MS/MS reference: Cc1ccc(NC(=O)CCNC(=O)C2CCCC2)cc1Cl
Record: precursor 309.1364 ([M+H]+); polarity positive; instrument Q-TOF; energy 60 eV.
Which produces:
69.0699	100	C5H9+
97.0645	8	C6H9O+
98.0966	7	C6H12N+
107.0732	31	C7H9N+
114.0913	15	C6H12NO+
125.0155	11	C7H6Cl+
140.0264	9	C7H7ClN+
142.0416	19	C7H9ClN+
